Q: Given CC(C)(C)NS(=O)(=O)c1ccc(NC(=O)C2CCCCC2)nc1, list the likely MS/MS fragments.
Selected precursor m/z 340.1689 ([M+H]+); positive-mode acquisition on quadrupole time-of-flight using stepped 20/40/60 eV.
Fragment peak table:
83.0855 26 C6H11+
93.0449 4 C5H5N2+
94.0529 13 C5H6N2+
157.0072 3 C5H5N2O2S+
174.0338 100
176.0303 6
230.0960 8 C9H16N3O2S+
266.0961 3 C12H16N3O2S+
284.1069 30 C12H18N3O3S+
340.1698 85 C16H26N3O3S+
Collision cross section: 190.2
